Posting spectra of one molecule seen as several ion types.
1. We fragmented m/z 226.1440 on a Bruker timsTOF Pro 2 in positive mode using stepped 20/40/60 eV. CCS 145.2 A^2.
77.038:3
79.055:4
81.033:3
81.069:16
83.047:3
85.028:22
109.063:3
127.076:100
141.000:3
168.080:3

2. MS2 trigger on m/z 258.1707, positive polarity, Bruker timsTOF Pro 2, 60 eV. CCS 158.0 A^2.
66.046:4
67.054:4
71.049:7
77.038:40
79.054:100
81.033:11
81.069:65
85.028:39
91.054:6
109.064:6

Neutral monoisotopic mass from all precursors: 257.1629 from 226.1440 as [M+H-CH3OH]+; 257.1634 from 258.1707 as [M+H]+.
Question: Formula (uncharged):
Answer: C13H23NO4
Question: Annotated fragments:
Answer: from the [M+H-CH3OH]+ precursor, 127.076 C7H11O2+; 109.063 C7H9O+; 85.028 C4H5O2+; 81.069 C6H9+; 79.055 C6H7+
Question: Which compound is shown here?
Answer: methyl 2-[3-(oxolan-2-yl)-N-(propan-2-yl)propanamido]acetate
Question: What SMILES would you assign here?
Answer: COC(=O)CN(C(=O)CCC1CCCO1)C(C)C
